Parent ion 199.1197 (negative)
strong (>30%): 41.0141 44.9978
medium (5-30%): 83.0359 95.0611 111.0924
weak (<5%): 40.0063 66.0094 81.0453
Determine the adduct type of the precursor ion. [M+HCOO]-
Possible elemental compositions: C7H14N4 (-2.3 ppm)
So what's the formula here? C7H14N4
Chemical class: Organic nitrogen compounds > Organonitrogen compounds > Guanidines
Canonical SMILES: CCC(C)(C)N=C(N)NC#N
Annotated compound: Guancydine
Instrument: Orbitrap ID-X
Energy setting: 60% (normalized)
